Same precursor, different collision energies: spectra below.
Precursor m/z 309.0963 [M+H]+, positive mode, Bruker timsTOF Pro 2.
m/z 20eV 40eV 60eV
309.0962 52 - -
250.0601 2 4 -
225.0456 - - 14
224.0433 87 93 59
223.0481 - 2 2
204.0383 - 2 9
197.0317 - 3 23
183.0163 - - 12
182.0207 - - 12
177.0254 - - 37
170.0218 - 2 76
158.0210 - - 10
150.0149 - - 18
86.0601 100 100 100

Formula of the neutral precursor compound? C14H11F3N4O. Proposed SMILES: CC(=O)NCCNc1c(C#N)cnc2c(F)c(F)c(F)cc12.
